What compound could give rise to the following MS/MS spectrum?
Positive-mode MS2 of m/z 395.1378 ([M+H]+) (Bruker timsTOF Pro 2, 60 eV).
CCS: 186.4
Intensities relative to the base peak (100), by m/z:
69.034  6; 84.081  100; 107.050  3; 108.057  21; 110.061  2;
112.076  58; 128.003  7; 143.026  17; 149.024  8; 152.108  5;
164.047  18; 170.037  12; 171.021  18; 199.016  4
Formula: C19H23ClN2O5
Smiles: COc1ccc(C(NC(=O)C2CCCN(C(=O)C3CC3)C2)C(=O)O)cc1Cl
Name: 2-(3-chloro-4-methoxyphenyl)-2-[(1-cyclopropanecarbonylpiperidin-3-yl)formamido]acetic acid
